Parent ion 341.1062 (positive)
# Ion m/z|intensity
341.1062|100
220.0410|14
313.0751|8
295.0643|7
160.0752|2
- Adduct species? [M+H]+
- State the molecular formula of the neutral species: C17H16N4O2S
- Resolved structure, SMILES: CCOC(=O)CSc1nnc(-c2cccnc2)n1-c1ccccc1
- Instrument: Orbitrap ID-X
- Which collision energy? NCE 20
